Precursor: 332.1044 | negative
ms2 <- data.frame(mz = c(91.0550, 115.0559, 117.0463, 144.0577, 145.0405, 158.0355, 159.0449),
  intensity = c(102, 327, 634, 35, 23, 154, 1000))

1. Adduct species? [M-H]-
2. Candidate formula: C19H15N3O3
3. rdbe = 14
4. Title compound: N-[(1H-1,3-benzodiazol-2-yl)methyl]-6-methyl-4-oxo-4H-chromene-2-carboxamide
5. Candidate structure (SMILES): o1c(C(=O)NCc2nc3ccccc3[nH]2)cc(=O)c2cc(C)ccc12
6. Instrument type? Bruker timsTOF Pro 2
7. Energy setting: 60 eV
8. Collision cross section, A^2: 184.2
